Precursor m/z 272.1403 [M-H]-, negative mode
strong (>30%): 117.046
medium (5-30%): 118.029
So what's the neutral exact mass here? 273.1477
Formula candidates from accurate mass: C15H19N3O2 (-0.6 ppm), C7H21ClFN7O (-1.6 ppm), C10H20ClN7 (+2.6 ppm), C10H22F3N3S (-3.9 ppm); 15 CHNOPSFCl formulas within 10 ppm
Determine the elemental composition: C15H19N3O2
Product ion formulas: 118.029 C7H4NO-, 117.046 C7H5N2-
Present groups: amide, alcohol, tertiary amine, nitrile, benzene ring, piperidine
Structure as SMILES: N#Cc1ccccc1NC(=O)CCN1CCCC(O)C1
Instrument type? Bruker timsTOF Pro 2
Which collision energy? 60 eV
CCS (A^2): 166.6
